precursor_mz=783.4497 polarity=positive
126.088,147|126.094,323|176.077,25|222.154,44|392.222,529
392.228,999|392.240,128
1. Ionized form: [2M+H]+
2. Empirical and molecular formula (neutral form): C19H29N5O4
3. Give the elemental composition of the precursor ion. C38H59N10O8+
4. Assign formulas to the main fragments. 126.088 C5H10N4+
5. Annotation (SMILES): CC(C)(NC(=O)C1CCC(NC(=O)C2CCCC2)CC1)c1noc(C(N)=O)n1
6. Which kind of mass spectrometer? Bruker timsTOF Pro 2
7. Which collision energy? 40 eV
8. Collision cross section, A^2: 278.6
